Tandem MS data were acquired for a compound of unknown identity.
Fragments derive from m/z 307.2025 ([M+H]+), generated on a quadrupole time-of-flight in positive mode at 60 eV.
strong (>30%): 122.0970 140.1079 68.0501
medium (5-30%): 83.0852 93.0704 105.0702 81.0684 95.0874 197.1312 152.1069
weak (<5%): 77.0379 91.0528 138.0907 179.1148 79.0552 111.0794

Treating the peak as [M+H]+ leaves a neutral of 307.2025 - 1.0073 = 306.1952 Da.
Mass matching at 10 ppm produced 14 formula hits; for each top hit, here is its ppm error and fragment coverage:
C10H26N8OS +0.6 ppm, 90%
C17H26N2O3 +2.9 ppm, 93%
C11H27N6O2P +6.2 ppm, 90%
C10H23FN8O2 +7.9 ppm, 91%
Tied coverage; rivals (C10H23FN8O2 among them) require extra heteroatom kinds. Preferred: C17H26N2O3, +2.9 ppm, RDBE 6.
Top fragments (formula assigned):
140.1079 C8H14NO+, loss of C9H13NO2
122.0970 C8H12N+, loss of C9H15NO3
105.0702 C8H9+, loss of C9H18N2O3
93.0704 C7H9+, loss of C10H18N2O3
83.0852 C6H11+, loss of C11H16N2O3
81.0684 C6H9+, loss of C11H18N2O3
68.0501 C4H6N+, loss of C13H21NO3
Substructure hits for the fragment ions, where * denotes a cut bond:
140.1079 *CNC(=O)CC1CCCC1
122.0970 *C1C2CC3CN(*)C1C3C2
83.0852 *CC1CCCC1
81.0684 *CC1CCCC1
This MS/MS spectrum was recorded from O=C(CC1CCCC1)NCC(=O)N1CC2CC3CC2C1C3O, which has the formula C17H26N2O3.
WARNING: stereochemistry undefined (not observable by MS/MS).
